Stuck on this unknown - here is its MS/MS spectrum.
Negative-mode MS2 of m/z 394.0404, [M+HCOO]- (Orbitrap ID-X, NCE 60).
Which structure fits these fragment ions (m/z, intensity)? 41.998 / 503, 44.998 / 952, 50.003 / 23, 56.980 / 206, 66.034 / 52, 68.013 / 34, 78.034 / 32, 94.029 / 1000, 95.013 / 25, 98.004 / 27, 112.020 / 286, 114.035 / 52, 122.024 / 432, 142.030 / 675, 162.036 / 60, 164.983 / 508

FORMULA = C14H14F3NO2S2
SMILES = O=C(CCC(F)(F)F)NCC(O)c1ccc(-c2ccsc2)s1
